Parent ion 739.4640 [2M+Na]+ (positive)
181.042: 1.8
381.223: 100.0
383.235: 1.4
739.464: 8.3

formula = C20H30N4O2
instrument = Bruker timsTOF Pro 2
collision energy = 20/40/60 eV combined
ccs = 276.2
